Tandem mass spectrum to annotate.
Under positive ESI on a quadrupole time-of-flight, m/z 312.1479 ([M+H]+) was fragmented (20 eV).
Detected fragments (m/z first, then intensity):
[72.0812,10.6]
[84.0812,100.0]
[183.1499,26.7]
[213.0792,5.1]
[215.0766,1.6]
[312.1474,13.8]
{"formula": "C15H22ClN3O2", "groups": "amide, primary amine, pyridine, piperidine, aryl chloride", "smiles": "CCCC(N)C(=O)N1CCCC(Oc2ccc(Cl)cn2)C1"}
